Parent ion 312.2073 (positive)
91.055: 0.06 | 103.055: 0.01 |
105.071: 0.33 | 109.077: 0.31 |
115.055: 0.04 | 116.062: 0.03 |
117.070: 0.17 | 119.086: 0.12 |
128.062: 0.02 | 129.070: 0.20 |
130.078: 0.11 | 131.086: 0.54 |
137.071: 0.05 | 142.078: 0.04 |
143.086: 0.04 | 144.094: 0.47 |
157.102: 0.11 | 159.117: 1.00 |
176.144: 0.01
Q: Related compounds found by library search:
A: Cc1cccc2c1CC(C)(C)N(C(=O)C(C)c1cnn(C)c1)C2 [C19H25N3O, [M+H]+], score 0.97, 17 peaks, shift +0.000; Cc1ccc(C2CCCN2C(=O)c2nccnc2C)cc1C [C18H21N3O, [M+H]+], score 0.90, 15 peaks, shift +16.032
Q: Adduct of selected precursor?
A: [M+H]+
Q: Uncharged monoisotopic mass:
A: 311.1998
Q: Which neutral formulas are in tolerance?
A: C11H27ClFN7 (-0.1 ppm), C19H25N3O (+0.8 ppm), C9H23F2N9O (+2.1 ppm); 16 CHNOPSFCl formulas within 10 ppm
Q: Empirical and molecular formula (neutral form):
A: C19H25N3O
Q: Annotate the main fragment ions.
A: 159.117 C12H15+, 144.094 C11H12+, 131.086 C10H11+, 109.077 C6H9N2+, 105.071 C8H9+
Q: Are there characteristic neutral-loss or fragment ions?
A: 91.055 = benzyl/tropylium
Q: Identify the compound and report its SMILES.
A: Cc1ccc2c(c1)CN(C(=O)C(C)c1cnn(C)c1)C(C)(C)C2
Q: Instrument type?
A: Bruker timsTOF Pro 2
Q: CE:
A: 40 eV
Q: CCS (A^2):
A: 178.4
